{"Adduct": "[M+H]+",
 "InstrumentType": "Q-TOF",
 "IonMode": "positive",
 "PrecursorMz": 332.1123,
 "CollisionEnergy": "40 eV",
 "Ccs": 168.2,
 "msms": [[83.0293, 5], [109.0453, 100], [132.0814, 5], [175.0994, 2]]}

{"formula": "C18H18FNO2S", "diagnostic_ions": "109.0453 = fluorobenzyl", "smiles": "O=C(CS(=O)Cc1ccc(F)cc1)N1CCc2ccccc2C1"}
